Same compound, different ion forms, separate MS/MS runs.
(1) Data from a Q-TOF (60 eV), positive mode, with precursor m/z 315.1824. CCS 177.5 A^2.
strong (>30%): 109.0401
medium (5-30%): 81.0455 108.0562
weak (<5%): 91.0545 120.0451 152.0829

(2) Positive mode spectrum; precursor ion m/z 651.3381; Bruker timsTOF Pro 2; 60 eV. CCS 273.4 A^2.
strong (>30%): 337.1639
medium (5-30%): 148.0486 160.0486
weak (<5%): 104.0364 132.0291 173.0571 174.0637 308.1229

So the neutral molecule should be 314.1751 from 315.1824 as [M+H]+; 314.1744 from 651.3381 as [2M+Na]+.
Question: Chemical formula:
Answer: C17H22N4O2
Question: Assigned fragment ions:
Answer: from the [M+H]+ precursor, 120.0451 C7H6NO+, 109.0401 C5H5N2O+, 108.0562 C5H6N3+, 81.0455 C4H5N2+
Question: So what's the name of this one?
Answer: 1-(2-ethoxyphenyl)-4-(1-methyl-1H-imidazole-4-carbonyl)piperazine
Question: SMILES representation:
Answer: CCOc1ccccc1N1CCN(C(=O)c2cn(C)cn2)CC1
